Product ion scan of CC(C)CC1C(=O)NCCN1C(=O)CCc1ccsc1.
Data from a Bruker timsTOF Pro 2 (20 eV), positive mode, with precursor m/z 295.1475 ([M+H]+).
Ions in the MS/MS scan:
peak_mz: [129.1395, 157.1343, 182.0641, 249.1431, 267.1531, 295.1488]
height: [5, 43, 100, 3, 68, 18]
ion: ["C7H17N2+", "C8H17N2O+", "C9H12NOS+", "C14H21N2S+", "C14H23N2OS+", "C15H23N2O2S+"]
Ion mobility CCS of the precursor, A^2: 170.7
